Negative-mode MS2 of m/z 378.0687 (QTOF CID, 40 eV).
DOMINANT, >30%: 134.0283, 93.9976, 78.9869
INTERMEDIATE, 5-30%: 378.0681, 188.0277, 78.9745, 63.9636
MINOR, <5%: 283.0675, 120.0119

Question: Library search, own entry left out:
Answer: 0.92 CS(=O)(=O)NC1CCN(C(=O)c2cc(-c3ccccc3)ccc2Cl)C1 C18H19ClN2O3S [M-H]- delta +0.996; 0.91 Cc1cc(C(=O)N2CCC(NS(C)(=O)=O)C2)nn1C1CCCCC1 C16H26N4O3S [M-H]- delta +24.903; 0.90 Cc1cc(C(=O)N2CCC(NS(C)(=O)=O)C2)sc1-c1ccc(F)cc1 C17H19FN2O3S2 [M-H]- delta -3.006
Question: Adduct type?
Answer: [M-H]-
Question: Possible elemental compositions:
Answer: C17H18ClN3O3S (+0.6 ppm), C14H13N5O8 (-1.2 ppm), C10H21Cl2FN5O3P (+4.4 ppm), C10H12F3N9O2S (-7.1 ppm); 153 CHNOPSFCl formulas within 10 ppm
Question: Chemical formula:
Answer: C17H18ClN3O3S
Question: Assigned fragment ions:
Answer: 134.0283 C4H8NO2S-; 93.9976 CH4NO2S-; 78.9869 CH3O2S-
Question: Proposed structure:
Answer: CS(=O)(=O)NC1CCN(C(=O)c2cncc(-c3ccc(Cl)cc3)c2)C1
